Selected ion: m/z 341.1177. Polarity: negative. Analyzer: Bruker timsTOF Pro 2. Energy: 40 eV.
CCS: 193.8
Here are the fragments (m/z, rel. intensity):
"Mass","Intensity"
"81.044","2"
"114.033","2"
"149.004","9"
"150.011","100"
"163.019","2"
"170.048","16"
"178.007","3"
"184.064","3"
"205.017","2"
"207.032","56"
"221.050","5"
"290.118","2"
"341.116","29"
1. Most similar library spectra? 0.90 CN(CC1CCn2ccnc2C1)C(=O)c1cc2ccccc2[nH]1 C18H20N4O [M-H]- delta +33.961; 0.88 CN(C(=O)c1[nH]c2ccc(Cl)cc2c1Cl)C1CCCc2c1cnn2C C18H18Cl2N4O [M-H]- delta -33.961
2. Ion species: [M-H]-
3. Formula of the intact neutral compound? C18H19ClN4O
4. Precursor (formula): C18H18ClN4O-
5. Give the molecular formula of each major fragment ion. 221.050 C11H10ClN2O-; 207.032 C10H8ClN2O-; 178.007 C9H5ClNO-; 150.011 C8H5ClN-; 149.004 C8H4ClN-
6. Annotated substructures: amide, benzene ring, indole, imidazole, aryl chloride
7. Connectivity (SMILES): CN(CC1CCn2ccnc2C1)C(=O)c1cc2ccc(Cl)cc2[nH]1
